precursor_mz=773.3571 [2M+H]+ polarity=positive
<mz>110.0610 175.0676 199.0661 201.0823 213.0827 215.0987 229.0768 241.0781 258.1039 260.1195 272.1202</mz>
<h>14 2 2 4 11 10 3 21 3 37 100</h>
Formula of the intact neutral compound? C20H23FN4O3
Report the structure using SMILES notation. C1(=O)CC(CNC(=O)C2CCCO2)C(c2cnn(-c3ccc(F)cc3)c2)N1C
Instrument: Bruker timsTOF Pro 2
Energy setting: 60 eV
CCS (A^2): 290.1
